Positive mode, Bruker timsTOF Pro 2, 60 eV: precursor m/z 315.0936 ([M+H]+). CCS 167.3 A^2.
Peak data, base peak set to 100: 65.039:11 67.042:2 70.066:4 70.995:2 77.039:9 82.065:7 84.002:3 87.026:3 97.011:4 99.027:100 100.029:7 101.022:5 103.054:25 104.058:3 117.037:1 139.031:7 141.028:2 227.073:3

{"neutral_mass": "314.0856", "precursor_ion": "C14H20ClN2O2S+", "fragments": "139.031 C8H8Cl+, 103.054 C8H7+, 99.027 C5H7S+, 97.011 C5H5S+, 82.065 C5H8N+, 77.039 C6H5+, 70.066 C4H8N+, 65.039 C5H5+", "diagnostic_ions": "77.039 = phenyl", "formula": "C14H19ClN2O2S", "rdbe": "6", "groups": "alcohol, urea, thioether, benzene ring, aryl chloride", "smiles": "S1CCC(O)(CNC(=O)NCCc2ccccc2Cl)C1"}
